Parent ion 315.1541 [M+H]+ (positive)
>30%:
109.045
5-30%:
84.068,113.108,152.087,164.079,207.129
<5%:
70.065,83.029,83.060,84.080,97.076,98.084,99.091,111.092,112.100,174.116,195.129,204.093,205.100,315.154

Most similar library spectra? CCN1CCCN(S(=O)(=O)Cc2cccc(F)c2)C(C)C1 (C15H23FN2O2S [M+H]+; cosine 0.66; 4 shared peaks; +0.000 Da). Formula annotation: C15H23FN2O2S. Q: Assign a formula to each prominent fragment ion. 207.129 C12H16FN2+; 152.087 C9H11FN+; 113.108 C6H13N2+; 109.045 C7H6F+; 84.068 C4H8N2+. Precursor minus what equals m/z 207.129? C3H8O2S. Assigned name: 1-[2-(ethanesulfonyl)ethyl]-4-[(2-fluorophenyl)methyl]piperazine. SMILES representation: CCS(=O)(=O)CCN1CCN(Cc2ccccc2F)CC1. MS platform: Bruker timsTOF Pro 2. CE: 40 eV. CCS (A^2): 164.5.
